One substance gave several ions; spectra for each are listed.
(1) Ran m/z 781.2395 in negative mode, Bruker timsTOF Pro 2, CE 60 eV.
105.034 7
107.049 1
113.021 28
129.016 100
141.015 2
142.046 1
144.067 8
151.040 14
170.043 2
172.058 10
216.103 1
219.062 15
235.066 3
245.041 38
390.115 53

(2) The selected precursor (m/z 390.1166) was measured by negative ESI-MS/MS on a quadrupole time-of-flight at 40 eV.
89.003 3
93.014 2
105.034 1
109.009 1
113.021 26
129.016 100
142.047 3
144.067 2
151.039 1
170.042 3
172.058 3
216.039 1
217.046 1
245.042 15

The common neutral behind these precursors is 391.1234 from 781.2395 as [2M-H]-; 391.1239 from 390.1166 as [M-H]-.
1. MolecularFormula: C20H19F2NO5
2. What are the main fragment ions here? from the [M-H]- precursor, 245.042 C14H7F2O2-, 172.058 C8H8F2NO-, 129.016 C6H3F2O-, 113.021 C6H3F2-, 89.003 C6HO-
3. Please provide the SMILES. O=C(O)CC1CN(C(=O)C(Oc2ccc(F)c(F)c2)c2ccccc2)CCO1
